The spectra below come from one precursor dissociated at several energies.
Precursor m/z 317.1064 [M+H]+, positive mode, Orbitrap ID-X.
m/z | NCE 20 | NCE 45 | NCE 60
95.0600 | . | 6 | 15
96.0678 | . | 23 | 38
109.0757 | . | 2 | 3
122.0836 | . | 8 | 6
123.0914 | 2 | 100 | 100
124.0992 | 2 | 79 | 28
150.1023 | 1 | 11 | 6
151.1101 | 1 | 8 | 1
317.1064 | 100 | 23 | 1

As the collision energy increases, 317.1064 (C15H17N4O2S+) gives way to 123.0914 (C7H11N2+) as the dominant ion.
fragments: 150.1023 C8H12N3+; 124.0992 C7H12N2+; 123.0914 C7H11N2+; 96.0678 C5H8N2+; 95.0600 C5H7N2+
formula: C15H16N4O2S
smiles: CCn1cnc2c1CN(S(=O)(=O)c1ccc(C#N)cc1)CC2
name: 4-({3-ETHYL-3H,4H,5H,6H,7H-IMIDAZO[4,5-C]PYRIDIN-5-YL}SULFONYL)BENZONITRILE
